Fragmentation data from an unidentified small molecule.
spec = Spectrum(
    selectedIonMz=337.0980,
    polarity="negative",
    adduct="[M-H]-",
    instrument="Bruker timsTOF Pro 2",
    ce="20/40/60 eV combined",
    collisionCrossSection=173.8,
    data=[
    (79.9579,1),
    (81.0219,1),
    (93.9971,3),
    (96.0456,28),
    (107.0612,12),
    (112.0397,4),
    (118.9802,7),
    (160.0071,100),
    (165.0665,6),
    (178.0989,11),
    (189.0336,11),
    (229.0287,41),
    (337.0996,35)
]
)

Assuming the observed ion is [M-H]-, M is 337.0980 + 1.0073 = 338.1053 Da.
81 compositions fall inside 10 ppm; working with C14H18N4O4S (+1.2 ppm; RDBE 8).
What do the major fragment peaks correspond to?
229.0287 C8H9N2O4S-, loss of C6H8N2
189.0336 C6H9N2O3S-, loss of C8H8N2O
160.0071 C5H6NO3S-, loss of C9H11N3O
107.0612 C6H7N2-, loss of C8H10N2O4S
96.0456 C5H6NO-, loss of C9H11N3O3S
Fragment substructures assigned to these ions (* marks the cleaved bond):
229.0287 *C(=O)CN(C)S(=O)(=O)c1c(C)noc1C
189.0336 *N(C)S(=O)(=O)c1c(C)noc1C
160.0071 *S(=O)(=O)c1c(C)noc1C
107.0612 *Nc1ccc(C)cn1
The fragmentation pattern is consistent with Cc1ccc(NC(=O)CN(C)S(=O)(=O)c2c(C)noc2C)nc1, formula C14H18N4O4S.
